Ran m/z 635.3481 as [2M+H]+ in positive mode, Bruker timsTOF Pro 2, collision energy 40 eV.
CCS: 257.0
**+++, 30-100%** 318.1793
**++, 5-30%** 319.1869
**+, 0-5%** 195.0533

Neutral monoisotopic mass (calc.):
317.1715
Determine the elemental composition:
C15H22F3N3O
